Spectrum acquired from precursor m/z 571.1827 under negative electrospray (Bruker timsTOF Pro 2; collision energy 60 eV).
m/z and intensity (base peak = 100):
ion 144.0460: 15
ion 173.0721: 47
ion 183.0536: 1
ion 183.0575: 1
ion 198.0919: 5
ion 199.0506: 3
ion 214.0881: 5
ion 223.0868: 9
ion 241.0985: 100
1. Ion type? [2M-H]-
2. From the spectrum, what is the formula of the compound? C15H14N2O4
3. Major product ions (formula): 241.0985 C14H13N2O2-, 173.0721 C10H9N2O-, 144.0460 C9H6NO-
4. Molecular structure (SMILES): O=C(O)C1(C(=O)NCc2cc(=O)[nH]c3ccccc23)CC1
